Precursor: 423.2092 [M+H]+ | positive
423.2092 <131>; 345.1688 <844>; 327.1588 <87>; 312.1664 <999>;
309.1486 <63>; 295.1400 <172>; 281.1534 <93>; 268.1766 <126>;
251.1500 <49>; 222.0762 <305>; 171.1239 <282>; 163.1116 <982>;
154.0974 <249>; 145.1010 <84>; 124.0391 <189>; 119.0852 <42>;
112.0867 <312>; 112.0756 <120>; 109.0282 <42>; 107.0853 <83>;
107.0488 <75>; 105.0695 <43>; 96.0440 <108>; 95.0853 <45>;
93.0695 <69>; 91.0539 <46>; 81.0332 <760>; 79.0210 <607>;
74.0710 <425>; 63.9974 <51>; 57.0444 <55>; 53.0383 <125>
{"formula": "C17H26N8O5", "class": "Organic acids and derivatives > Carboxylic acids and derivatives", "smiles": "OC(=O)C1OC(n2ccc(N)nc2=O)C=CC1NC(=O)CC(N)CCN(C)C(=N)N", "name": "Blasticidin S", "reported_from": "Streptomyces griseochromogenes, Streptomyces morookaense, Streptomyces lividans and 3 more", "instrument": "Orbitrap ID-X", "collision_energy": "merged NCE 20/30/60"}
